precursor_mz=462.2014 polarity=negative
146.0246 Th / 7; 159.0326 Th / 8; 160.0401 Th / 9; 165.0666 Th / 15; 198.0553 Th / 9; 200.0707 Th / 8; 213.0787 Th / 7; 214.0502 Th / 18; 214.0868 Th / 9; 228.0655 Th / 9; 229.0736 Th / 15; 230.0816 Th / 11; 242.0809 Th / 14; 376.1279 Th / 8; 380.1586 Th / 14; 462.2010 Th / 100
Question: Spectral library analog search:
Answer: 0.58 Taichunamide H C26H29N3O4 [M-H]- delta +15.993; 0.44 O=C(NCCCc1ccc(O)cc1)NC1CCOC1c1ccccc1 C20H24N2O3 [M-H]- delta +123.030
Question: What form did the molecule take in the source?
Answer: [M-H]-
Question: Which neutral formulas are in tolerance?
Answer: C19H40ClFNO4PS (-0.3 ppm), C29H31ClFNO (+1.8 ppm), C18H39ClFN3O3S2 (-4.0 ppm), C26H29N3O5 (-4.4 ppm); 87 CHNOPSFCl formulas within 5 ppm
Question: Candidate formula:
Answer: C26H29N3O5
Question: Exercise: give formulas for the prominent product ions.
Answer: 229.0736 C13H11NO3-; 214.0502 C12H8NO3-; 165.0666 C8H9N2O2-
Question: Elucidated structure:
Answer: CC1(C)C=Cc2c(ccc3c2[N+]([O-])=C2C3(O)CC34NC(=O)C5(CCCN5C3=O)CC4C2(C)C)O1
Question: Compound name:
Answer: (-)-Notoamide U
Question: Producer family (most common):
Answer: Trichocomaceae
Question: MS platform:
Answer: Orbitrap ID-X
Question: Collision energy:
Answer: merged NCE 20/45/60
